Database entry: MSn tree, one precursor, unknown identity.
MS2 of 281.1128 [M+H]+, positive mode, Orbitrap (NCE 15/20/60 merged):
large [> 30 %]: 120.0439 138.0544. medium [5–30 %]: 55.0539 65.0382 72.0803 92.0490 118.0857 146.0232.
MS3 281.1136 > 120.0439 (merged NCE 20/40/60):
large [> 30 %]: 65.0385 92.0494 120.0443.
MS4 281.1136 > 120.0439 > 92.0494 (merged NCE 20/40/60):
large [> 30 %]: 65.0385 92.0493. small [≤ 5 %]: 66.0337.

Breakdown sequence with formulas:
C13H17N2O5+ -(C6H11NO4)-> C7H6NO+ -(CO)-> C6H6N+
- Formula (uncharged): C13H16N2O5
- Deduced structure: CC(C)C(NC(=O)Nc1ccccc1C(=O)O)C(=O)O
